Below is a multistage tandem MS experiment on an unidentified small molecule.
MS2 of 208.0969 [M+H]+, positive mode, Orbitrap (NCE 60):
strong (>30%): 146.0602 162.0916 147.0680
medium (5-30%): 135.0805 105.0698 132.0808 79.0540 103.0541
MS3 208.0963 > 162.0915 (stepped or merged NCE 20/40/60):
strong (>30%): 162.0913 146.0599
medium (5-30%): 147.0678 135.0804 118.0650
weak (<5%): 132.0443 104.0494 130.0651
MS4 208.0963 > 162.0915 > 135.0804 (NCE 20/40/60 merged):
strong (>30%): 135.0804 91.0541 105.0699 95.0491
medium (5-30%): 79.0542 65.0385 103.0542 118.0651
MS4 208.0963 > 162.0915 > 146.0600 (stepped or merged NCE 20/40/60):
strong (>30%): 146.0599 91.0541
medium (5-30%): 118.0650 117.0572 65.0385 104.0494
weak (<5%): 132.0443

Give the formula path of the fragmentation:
C11H14NO3+ -(CH2O2)-> C10H12NO+ -(CHN)-> C9H11O+
C11H14NO3+ -(CH2O2)-> C10H12NO+ -(CH4)-> C9H8NO+
{"formula": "C11H13NO3", "smiles": "COc1cccc2c1CCNC2C(=O)O"}
